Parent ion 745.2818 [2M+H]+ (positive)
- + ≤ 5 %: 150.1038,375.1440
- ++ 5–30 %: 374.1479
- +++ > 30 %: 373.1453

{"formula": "C17H20N6O2S", "smiles": "Cn1c(CNc2ncnc3ccc(S(C)(=O)=O)cc23)nnc1C1CCC1", "instrument": "Bruker timsTOF Pro 2", "collision_energy": "40 eV", "ccs": "249.7"}
